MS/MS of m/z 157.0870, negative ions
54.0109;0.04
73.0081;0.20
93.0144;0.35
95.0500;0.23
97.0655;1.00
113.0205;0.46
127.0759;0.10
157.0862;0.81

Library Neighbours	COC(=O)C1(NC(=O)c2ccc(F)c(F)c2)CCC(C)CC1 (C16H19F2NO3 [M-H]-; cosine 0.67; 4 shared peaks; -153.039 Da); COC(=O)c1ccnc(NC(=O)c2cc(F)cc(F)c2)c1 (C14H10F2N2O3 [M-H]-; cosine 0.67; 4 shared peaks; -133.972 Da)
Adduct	[M-H]-
Candidate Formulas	C8H14O3 (-0.1 ppm)
Formula	C8H14O3
Groups	carboxylic acid
Smiles	OC(=O)C1(CC(C)C)COC1
Instrument	Orbitrap ID-X, MSn scans merged into one pseudo-MS2
Collision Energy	stepped or merged NCE 20/30/40/60
